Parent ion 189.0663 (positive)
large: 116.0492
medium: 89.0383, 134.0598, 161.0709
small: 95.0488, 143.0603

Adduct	[M+H]+
Neutral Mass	188.0586
Formula	C10H8N2O2
Fragments	161.0709 C9H9N2O+
Neutral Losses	CO (carbon monoxide) to 161.0709
Smiles	Nc1cc(C(=O)O)nc2ccccc12
Instrument	Orbitrap ID-X
Collision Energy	NCE 60%
